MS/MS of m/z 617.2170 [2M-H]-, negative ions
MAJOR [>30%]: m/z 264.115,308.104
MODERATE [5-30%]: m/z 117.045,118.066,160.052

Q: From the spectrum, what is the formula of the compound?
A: C17H15N3O3
Q: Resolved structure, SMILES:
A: O=C(NC(Cc1ccccc1)C(=O)O)c1ccc2nccn2c1
Q: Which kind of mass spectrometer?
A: Bruker timsTOF Pro 2
Q: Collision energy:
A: 40 eV
Q: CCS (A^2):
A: 235.8
